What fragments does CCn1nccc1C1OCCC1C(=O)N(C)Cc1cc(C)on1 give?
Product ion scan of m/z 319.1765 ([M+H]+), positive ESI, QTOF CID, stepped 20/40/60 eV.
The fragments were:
69.034 12 (C4H5O+) / 95.024 8 (C4H3N2O+) / 96.045 69 (C5H6NO+) / 97.029 100 (C5H5O2+) / 109.076 6 (C6H9N2+) / 119.061 11 (C7H7N2+) / 123.056 13 (C6H7N2O+) / 127.087 45 (C6H11N2O+) / 147.092 7 (C9H11N2+) / 153.066 57 (C7H9N2O2+) /
165.102 6 (C9H13N2O+) / 193.098 48 (C10H13N2O2+) / 223.108 48 (C11H15N2O3+) / 233.140 13 (C12H17N4O+) / 319.177 80 (C16H23N4O3+)
Ion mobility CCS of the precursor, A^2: 170.8
